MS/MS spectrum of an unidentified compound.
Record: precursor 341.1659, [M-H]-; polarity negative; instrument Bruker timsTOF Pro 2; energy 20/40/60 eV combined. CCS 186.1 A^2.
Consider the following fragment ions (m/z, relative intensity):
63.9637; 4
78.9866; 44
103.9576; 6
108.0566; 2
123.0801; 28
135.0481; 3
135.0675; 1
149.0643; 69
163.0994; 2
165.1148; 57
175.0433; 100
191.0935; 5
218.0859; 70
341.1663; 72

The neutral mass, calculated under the [M-H]- assumption, is 341.1659 + 1.0073 = 342.1732 Da.
Entry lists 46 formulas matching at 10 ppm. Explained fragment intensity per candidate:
C13H20F2N8O +1.1 ppm, 86%
C15H26N4O3S +1.8 ppm, 100%
C13H31N2O4PS -3.0 ppm, 100%
C14H31ClN2O3S -3.6 ppm, 93%
C16H19FN8 +4.4 ppm, 86%
Equal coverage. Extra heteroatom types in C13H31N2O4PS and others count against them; C15H26N4O3S stands (+1.8 ppm, RDBE 5).
Formulas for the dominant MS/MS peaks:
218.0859 C9H16NO3S-, loss of C6H9N3
191.0935 C9H11N4O-, loss of C6H14O2S
175.0433 C7H11O3S-, loss of C8H14N4
165.1148 C8H13N4-, loss of C7H12O3S
149.0643 C6H13O2S-, loss of C9H12N4O
103.9576 C2O3S-, loss of C13H25N4
78.9866 CH3O2S-, loss of C14H22N4O
Top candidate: 2-(3-methylbutanesulfonyl)-1-[3-(propan-2-yl)-5H,6H,7H,8H-[1,2,4]triazolo[4,3-a]pyrazin-7-yl]ethan-1-one, C15H26N4O3S, SMILES C1c2nnc(C(C)C)n2CCN1C(=O)CS(=O)(=O)CCC(C)C
